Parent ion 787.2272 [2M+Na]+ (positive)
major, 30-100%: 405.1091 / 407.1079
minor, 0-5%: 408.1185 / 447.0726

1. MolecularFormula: C20H19ClN4O2
2. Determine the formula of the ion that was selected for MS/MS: C40H38Cl2N8NaO4+
3. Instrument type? Bruker timsTOF Pro 2
4. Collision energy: 40 eV
5. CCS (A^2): 261.8
